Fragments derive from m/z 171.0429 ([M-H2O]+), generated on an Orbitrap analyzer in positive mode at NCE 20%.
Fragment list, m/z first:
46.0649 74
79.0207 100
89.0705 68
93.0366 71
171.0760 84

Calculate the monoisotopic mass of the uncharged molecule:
189.0538
Which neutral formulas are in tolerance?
C9H7N3O2 (+1.0 ppm), C4H10F3N3S (-3.9 ppm), C6H11ClF3N (+4.2 ppm)
What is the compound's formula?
C9H7N3O2
Compute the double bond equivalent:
8
